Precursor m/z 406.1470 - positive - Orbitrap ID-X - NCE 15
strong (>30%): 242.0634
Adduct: [M+H-H2O]+
Neutral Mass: 423.1504
Formula: C24H25NO4S
Fragments: 242.0634 C14H12NOS+
Groups: ketone, methoxy, aniline nitrogen, thioether, benzene ring
Smiles: COc1ccc(C(=O)CC(Sc2ccccc2N)c2ccc(OC)c(OC)c2)cc1
